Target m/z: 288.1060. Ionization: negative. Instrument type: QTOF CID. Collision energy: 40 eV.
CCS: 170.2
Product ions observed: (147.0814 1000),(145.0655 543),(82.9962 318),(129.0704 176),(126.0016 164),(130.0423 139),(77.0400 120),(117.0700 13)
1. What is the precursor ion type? [M-H]-
2. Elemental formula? C16H19NO2S
3. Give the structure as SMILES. CC(CO)(CNC(=O)c1ccsc1)Cc1ccccc1
